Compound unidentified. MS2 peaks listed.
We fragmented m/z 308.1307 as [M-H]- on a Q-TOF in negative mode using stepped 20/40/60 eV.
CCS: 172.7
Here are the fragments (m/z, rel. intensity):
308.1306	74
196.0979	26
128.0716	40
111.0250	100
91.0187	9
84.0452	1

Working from [M-H]-: M = 308.1307 + 1.0073 = 309.1380 Da.
Candidates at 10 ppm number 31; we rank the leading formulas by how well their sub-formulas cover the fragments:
C16H20FNO4 +1.1 ppm, 100%
C12H19N7OS +2.6 ppm, 100%
C19H19NO3 +4.8 ppm, 100%
Candidates C16H20FNO4 and C19H19NO3 explain the spectrum equally; C16H20FNO4 is correct (+1.1 ppm, RDBE 7).
How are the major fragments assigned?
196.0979 C10H14NO3-, loss of C6H5FO
128.0716 C6H10NO2-, loss of C10H9FO2
111.0250 C6H4FO-, loss of C10H15NO3
91.0187 C6H3O-, loss of C10H16FNO3
Q: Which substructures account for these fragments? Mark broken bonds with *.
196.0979 *CCCC(=O)N1CCC(C)(C(=O)O)C1
128.0716 *N1CCC(C)(C(=O)O)C1
111.0250 *Oc1cccc(F)c1
91.0187 *Oc1cccc(*)c1
The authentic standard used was 1-[4-(3-fluorophenoxy)butanoyl]-3-methylpyrrolidine-3-carboxylic acid, C16H20FNO4, SMILES CC1(C(=O)O)CCN(C(=O)CCCOc2cccc(F)c2)C1.
